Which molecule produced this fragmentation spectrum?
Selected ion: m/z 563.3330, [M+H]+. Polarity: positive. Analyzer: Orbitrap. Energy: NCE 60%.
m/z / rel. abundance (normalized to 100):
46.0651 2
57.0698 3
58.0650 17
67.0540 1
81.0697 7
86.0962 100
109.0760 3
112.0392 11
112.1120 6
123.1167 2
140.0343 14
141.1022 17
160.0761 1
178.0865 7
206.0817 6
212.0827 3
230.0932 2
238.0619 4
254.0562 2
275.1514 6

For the [M+H]+ case the neutral comes to 563.3330 - 1.0073 = 562.3257 Da.
Accurate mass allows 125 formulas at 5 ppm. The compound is C31H42N6O4 (-1.8 ppm, 14 rings plus double bonds).
Major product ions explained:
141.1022 C7H13N2O+, loss of C24H30N4O3
112.1120 C7H14N+, loss of C24H29N5O4
86.0962 C5H12N+, loss of C26H31N5O4
81.0697 C6H9+, loss of C25H34N6O4
58.0650 C3H8N+, loss of C28H35N5O4
Possible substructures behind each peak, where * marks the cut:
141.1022 *Nc1cc(C(C)(C)C)on1
Pretty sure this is CC(C)(C)c1cc(NC(=O)Nc2ccc(NC(=O)c3ccc(OC4CC(C)(C)N(CC)C(C)(C)C4)cn3)cc2)no1 - formula checks out as C31H42N6O4.
